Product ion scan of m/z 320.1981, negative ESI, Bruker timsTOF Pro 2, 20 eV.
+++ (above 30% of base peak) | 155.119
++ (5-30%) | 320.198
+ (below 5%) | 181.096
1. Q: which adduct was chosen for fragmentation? [M-H]-
2. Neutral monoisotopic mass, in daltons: 321.2052
3. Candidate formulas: C17H27N3O3 (+0.4 ppm), C17H27F4N (-8.1 ppm), C13H23N9O (+8.8 ppm); 14 CHNOPSFCl formulas within 10 ppm
4. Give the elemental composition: C17H27N3O3
5. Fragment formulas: 181.096 C9H13N2O2-, 155.119 C8H15N2O-
6. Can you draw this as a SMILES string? c1(C)oc(C)cc1C(C)NC(=O)NCC(=O)NC1CCCCC1
